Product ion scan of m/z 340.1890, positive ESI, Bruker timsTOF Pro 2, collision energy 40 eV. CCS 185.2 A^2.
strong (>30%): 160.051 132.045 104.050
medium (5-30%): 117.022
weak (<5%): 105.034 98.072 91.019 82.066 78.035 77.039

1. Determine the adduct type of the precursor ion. [M+H]+
2. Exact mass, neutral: 339.1808
3. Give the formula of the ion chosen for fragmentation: C17H22N7O+
4. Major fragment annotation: 160.051 C8H6N3O+, 105.034 C7H5O+, 77.039 C6H5+
5. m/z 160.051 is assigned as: C8H6N3O+
6. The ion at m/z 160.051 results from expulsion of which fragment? C9H16N4
7. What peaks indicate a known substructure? 105.034 = benzoyl, 77.039 = phenyl
8. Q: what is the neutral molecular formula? C17H21N7O
9. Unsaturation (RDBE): 11
10. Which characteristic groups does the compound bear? amide; benzene ring; piperidine
11. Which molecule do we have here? 5-[4-(4-ethyl-4H-1,2,4-triazol-3-yl)piperidine-1-carbonyl]-1-methyl-1H-1,2,3-benzotriazole
12. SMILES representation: CCn1cnnc1C1CCN(C(=O)c2ccc3c(c2)nnn3C)CC1
